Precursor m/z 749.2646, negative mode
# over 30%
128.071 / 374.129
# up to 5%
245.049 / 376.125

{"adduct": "[2M-H]-", "formula": "C19H22ClN3O3", "fragments": "128.071 C6H10NO2-", "smiles": "Cc1nn(-c2ccc(Cl)cc2)c(C)c1CC(=O)N1CCC(C(=O)O)CC1", "name": "1-{2-[1-(4-chlorophenyl)-3,5-dimethyl-1H-pyrazol-4-yl]acetyl}piperidine-4-carboxylic acid", "instrument": "Bruker timsTOF Pro 2", "collision_energy": "stepped 20/40/60 eV", "ccs": "265.7"}
